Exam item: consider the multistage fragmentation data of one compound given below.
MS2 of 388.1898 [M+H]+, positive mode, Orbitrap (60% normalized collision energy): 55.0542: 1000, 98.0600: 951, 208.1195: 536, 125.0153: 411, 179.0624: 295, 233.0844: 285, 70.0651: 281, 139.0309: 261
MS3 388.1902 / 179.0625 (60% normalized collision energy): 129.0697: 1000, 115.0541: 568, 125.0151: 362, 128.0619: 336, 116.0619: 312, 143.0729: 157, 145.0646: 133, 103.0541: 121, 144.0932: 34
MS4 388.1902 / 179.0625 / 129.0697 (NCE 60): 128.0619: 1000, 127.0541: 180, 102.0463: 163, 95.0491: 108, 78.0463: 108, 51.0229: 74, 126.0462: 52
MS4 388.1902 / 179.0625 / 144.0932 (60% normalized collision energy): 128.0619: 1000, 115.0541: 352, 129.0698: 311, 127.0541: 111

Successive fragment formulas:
C20H27ClN5O+, minus C9H15N5O gives C11H12Cl+, minus CH3Cl gives C10H9+
C20H27ClN5O+, minus C9H15N5O gives C11H12Cl+, minus Cl gives C11H12+
Molecular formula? C20H26ClN5O. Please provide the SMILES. Cn1c(C(=O)N2CCCC2)nnc1N1CCC(C)(c2cccc(Cl)c2)CC1.
